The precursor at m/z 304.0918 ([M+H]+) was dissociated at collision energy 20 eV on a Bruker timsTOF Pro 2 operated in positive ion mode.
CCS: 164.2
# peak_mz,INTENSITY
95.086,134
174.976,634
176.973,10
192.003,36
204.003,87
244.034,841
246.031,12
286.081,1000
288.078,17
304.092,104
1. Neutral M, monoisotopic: 303.0838
2. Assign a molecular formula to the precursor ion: C14H17ClF2NO2+
3. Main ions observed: 286.081 C14H15ClF2NO+; 244.034 C11H9ClF2NO+; 174.976 C7H2ClF2O+
4. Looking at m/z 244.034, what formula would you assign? C11H9ClF2NO+
5. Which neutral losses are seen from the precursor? H2O (water) to 286.081
6. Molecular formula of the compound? C14H16ClF2NO2
7. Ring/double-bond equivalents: 6
8. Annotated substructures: amide, alcohol, benzene ring, pyrrolidine, aryl fluoride, aryl chloride
9. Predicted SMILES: CC(O)CC1CCCN1C(=O)c1cc(F)c(Cl)cc1F
